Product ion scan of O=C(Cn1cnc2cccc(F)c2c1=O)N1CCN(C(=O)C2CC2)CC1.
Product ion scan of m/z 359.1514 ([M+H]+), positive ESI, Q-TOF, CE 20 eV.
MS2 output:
155.119 (7), 177.046 (10), 205.042 (100), 291.125 (17), 359.152 (22)
